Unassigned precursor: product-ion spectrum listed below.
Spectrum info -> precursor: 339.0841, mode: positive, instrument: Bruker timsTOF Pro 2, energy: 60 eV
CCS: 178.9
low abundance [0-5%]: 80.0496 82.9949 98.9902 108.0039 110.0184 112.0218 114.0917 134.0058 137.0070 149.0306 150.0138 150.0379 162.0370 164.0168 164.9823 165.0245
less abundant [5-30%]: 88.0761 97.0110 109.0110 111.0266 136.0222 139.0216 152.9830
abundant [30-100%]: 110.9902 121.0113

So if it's [M+H]+, the molecule itself is 339.0841 - 1.0073 = 338.0768 Da.
For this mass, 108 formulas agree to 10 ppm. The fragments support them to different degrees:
C12H19FN2O4S2 -0.6 ppm, 96%
C10H13F3N6O2S -1.3 ppm, 96%
C15H18N2O3S2 +2.8 ppm, 95%
C11H17F2N4O2PS -2.9 ppm, 97%
Tied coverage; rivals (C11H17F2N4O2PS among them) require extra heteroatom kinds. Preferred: C15H18N2O3S2, +2.8 ppm, RDBE 8.
Explained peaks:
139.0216 C7H7OS+, loss of C8H12N2O2S
136.0222 C7H6NS+, loss of C8H13NO3S
114.0917 C6H12NO+, loss of C9H7NO2S2
110.9902 C5H3OS+, loss of C10H16N2O2S
88.0761 C4H10NO+, loss of C11H9NO2S2
Substructures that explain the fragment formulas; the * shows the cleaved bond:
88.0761 *N1CCOCC1
Structure: CC(SCc1cc(-c2cccs2)on1)C(=O)N1CCOCC1 (C15H18N2O3S2).
